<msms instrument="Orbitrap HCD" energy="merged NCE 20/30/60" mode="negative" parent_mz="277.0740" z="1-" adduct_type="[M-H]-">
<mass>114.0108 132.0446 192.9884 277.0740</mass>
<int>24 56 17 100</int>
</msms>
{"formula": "C14H15ClN2O2", "smiles": "Cn1cc(Cl)cc1C(=O)Nc1ccc(CCO)cc1"}
